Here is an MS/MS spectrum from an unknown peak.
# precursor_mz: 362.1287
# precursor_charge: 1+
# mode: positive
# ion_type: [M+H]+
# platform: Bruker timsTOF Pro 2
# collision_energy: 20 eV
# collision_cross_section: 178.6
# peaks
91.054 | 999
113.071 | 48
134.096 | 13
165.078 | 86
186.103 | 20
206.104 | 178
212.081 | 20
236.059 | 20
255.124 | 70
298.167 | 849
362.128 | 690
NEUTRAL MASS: 361.1209
FORMULA: C16H19N5O3S
RDBE: 10
SMILES: Nc1nccnc1C(=O)N1CCN(S(=O)(=O)Cc2ccccc2)CC1
NAME: 3-(4-phenylmethanesulfonylpiperazine-1-carbonyl)pyrazin-2-amine
